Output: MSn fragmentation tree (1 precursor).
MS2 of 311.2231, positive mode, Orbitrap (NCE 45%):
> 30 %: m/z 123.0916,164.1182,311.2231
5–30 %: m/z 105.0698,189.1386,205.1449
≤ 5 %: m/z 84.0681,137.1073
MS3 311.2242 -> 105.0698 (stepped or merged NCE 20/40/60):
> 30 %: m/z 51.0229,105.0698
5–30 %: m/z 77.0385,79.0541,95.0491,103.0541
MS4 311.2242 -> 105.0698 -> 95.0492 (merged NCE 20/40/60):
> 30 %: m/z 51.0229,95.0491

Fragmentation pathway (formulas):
C19H27N4+ -(C11H18N4)-> C8H9+
Adduct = [M+H]+
Formula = C19H26N4
Smiles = Cc1nc(C)c(C)c(N2CCN(CCc3ccccc3)CC2)n1
